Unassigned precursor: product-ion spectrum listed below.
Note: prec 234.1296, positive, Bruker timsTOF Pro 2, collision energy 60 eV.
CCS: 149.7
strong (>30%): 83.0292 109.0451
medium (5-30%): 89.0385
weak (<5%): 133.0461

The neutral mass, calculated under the [M+H-NH3]+ assumption, is 234.1296 + 16.0193 = 250.1489 Da.
10 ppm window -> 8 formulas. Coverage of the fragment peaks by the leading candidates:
C11H20F2N2O2 -1.6 ppm, 43%
C14H19FN2O +2.9 ppm, 100%
C14H22N2S -6.0 ppm, 4%
C17H18N2 +7.5 ppm, 4%
C7H16F2N8 +9.1 ppm, 96%
Consensus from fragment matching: C14H19FN2O (+2.9 ppm error, RDBE 6).
Assigned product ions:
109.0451 C7H6F+, loss of C7H11NO; fluorobenzyl
89.0385 C7H5+, loss of C7H12FNO
ID: NCCCC(=O)N(Cc1cccc(F)c1)C1CC1  FORMULA: C14H19FN2O
